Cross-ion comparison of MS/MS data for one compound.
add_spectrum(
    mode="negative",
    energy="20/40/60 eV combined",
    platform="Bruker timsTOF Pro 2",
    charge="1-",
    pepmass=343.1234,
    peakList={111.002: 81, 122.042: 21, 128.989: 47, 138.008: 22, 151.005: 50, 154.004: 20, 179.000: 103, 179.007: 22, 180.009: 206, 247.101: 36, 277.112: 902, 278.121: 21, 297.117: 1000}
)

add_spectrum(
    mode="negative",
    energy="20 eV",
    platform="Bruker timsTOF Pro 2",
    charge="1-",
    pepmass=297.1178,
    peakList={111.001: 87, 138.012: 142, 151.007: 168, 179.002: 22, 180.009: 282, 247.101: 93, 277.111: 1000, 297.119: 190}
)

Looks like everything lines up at 298.1252 from 343.1234 as [M+HCOO]-, 298.1251 from 297.1178 as [M-H]- neutral.
Question: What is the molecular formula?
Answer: C15H20ClFN2O
Question: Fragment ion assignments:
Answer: from the [M-H]- precursor, 277.111 C15H18ClN2O-, 247.101 C14H16ClN2-, 180.009 C8H5ClN2O-, 151.007 C7H4ClN2-, 138.012 C7H5ClN-
Question: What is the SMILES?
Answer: CC1CCCCC1NC(=O)CNc1ccc(Cl)cc1F
